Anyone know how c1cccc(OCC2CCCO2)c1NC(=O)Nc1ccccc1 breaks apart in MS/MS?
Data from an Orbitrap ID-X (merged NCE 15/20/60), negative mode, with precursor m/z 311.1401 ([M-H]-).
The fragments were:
92.0501 84 C6H6N-
107.0371 48 C6H5NO-
108.0450 52 C6H6NO-
174.0918 5 C11H12NO-
192.1027 100 C11H14NO2-
311.1404 11 C18H19N2O3-
